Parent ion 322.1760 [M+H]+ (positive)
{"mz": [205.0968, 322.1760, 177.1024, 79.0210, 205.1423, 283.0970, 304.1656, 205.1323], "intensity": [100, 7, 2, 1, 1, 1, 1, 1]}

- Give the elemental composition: C16H23N3O4
- Calculated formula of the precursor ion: C16H24N3O4+
- Sum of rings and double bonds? 7
- What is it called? 3-Methyl-2-(2-(3-oxo-2H,3H,5H,6H,7H,8H,9H-cyclohepta(C)pyridazin-2-YL)acetamido)butanoic acid
- Candidate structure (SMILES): CC(C)C(NC(=O)Cn1nc2c(cc1=O)CCCCC2)C(=O)O
- Instrument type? Orbitrap ID-X
- CE: NCE 15%
